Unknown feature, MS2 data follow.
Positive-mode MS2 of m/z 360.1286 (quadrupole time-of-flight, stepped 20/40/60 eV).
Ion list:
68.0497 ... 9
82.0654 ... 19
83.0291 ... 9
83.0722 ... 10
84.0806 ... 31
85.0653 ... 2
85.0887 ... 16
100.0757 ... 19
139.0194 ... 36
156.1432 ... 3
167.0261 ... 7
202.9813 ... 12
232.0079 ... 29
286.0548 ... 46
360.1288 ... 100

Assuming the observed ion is [M+H]+, M is 360.1286 - 1.0073 = 359.1213 Da.
Within 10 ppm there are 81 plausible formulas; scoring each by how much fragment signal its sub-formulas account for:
C16H20ClF2N3O2 +0.3 ppm, 99%
C17H18FN5OS -0.8 ppm, 99%
C15H20F2N3O3P +0.8 ppm, 99%
C18H24Cl2FNO -1.6 ppm, 99%
C16H22FNO5S +2.9 ppm, 99%
Tie-break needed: C16H22FNO5S = C16H20ClF2N3O2 on fragment coverage. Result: C16H22FNO5S (+2.9 ppm, RDBE 6).
The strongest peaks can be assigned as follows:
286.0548 C12H13FNO4S+, loss of C4H10O
232.0079 C8H7FNO4S+, loss of C8H16O
202.9813 C7H4FO4S+, loss of C9H19NO
139.0194 C7H4FO2+, loss of C9H19NO3S
100.0757 C5H10NO+, loss of C11H13FO4S
85.0887 C5H11N+, loss of C11H12FO5S
84.0806 C5H10N+, loss of C11H13FO5S; tetrahydropyridinium (piperidine type)
83.0722 C5H9N+, loss of C11H14FO5S
82.0654 C5H8N+, loss of C11H15FO5S
Fragmentation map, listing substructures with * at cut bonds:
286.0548 *C1CCN(S(=O)(=O)c2ccc(C(=O)O)c(F)c2)CC1
202.9813 *S(=O)(=O)c1ccc(C(=O)O)c(F)c1
139.0194 *c1ccc(C(=O)O)c(F)c1
100.0757 *OC1CCN(*)CC1
The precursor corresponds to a C16H22FNO5S species with structure CC(C)COC1CCN(S(=O)(=O)c2ccc(C(=O)O)c(F)c2)CC1.
